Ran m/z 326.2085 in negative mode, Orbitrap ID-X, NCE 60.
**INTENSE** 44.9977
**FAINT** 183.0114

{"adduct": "[M+HCOO]-", "formula": "C15H27N3O2", "precursor_ion": "C16H28N3O4-", "groups": "lactam; urea", "smiles": "CCCC1CCCCC1CNC(=O)N1CC(=O)N(C)C1"}
